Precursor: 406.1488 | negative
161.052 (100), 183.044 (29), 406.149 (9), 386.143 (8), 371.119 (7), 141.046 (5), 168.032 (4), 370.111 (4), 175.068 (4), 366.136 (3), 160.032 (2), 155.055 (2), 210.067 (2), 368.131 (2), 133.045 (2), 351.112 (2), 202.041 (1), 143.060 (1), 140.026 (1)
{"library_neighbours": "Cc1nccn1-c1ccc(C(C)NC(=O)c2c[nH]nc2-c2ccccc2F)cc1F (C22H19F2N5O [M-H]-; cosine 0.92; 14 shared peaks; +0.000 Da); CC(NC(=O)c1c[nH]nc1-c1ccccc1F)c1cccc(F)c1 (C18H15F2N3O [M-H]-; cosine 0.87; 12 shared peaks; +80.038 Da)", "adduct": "[M-H]-", "formula": "C22H19F2N5O", "fragments": "386.143 C22H17FN5O-; 183.044 C10H5N3O-; 161.052 C9H6FN2-", "smiles": "Cc1cnn(-c2ccc(C(C)NC(=O)c3c[nH]nc3-c3ccccc3F)cc2F)c1", "instrument": "Bruker timsTOF Pro 2", "collision_energy": "40 eV", "ccs": "204.5"}
